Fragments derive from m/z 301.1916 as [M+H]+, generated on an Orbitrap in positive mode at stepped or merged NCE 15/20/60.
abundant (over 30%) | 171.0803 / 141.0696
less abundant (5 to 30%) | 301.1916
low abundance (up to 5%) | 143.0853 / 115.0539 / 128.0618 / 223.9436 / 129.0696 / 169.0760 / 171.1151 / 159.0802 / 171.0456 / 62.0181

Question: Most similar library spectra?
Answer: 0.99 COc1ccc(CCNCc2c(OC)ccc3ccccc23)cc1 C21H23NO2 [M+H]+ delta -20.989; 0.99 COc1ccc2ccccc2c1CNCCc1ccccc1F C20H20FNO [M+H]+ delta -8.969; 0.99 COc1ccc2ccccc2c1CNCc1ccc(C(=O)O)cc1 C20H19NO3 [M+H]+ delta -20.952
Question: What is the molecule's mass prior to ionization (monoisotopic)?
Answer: 300.1838
Question: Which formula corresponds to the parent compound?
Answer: C18H24N2O2
Question: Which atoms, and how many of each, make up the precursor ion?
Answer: C18H25N2O2+
Question: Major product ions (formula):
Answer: 171.0803 C12H11O+; 143.0853 C11H11+; 141.0696 C11H9+; 115.0539 C9H7+
Question: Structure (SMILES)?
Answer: COc1ccc2ccccc2c1CNCCN1CCOCC1
Question: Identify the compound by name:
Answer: N-[(2-methoxynaphthalen-1-yl)methyl]-2-(morpholin-4-yl)ethanamine
